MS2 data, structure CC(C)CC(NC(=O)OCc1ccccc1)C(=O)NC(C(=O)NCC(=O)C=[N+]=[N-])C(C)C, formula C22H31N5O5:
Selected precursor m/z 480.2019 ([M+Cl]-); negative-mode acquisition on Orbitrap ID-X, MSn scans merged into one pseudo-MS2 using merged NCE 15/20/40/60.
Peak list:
strong (>30%): 155.082 [C7H11N2O2-] 236.139 [C12H18N3O2-] 308.160 336.166 480.200
medium (5-30%): 41.998 [CNO-] 141.067 [C6H9N2O2-] 179.070 254.150 [C12H20N3O3-]
weak (<5%): 70.030 [C3H4NO-] 98.012 136.015 [C5H2N3O2-] 150.080 181.134 [C10H17N2O-]
